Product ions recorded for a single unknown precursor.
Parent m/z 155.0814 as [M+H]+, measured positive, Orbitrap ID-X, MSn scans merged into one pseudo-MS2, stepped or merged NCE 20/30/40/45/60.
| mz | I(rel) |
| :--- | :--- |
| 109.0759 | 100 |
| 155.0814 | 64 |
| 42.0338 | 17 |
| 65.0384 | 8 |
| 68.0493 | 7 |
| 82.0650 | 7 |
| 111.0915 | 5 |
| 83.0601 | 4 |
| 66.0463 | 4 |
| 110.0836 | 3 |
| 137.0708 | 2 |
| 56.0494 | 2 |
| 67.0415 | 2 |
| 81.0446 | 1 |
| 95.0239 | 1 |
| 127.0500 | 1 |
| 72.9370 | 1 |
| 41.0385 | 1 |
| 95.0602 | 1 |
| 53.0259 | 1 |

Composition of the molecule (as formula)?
C7H10N2O2
Structure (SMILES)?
Cc1cc(CC(=O)O)n(C)n1
